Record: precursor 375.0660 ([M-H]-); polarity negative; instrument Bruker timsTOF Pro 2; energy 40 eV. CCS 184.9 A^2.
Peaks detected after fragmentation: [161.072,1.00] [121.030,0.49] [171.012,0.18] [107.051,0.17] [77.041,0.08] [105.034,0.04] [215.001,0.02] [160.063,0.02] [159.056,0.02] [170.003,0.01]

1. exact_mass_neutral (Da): 376.0729
2. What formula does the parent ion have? C17H15N2O6S-
3. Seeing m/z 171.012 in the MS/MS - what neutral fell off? C10H8N2O3
4. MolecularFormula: C17H16N2O6S
5. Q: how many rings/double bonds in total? 11
6. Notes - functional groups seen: carboxylic acid; lactam; methoxy; aniline nitrogen; sulfonamide; benzene ring
7. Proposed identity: 4-methoxy-3-[(2-oxo-1,2,3,4-tetrahydroquinolin-6-yl)sulfamoyl]benzoic acid
8. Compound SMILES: COc1ccc(C(=O)O)cc1S(=O)(=O)Nc1ccc2c(c1)CCC(=O)N2
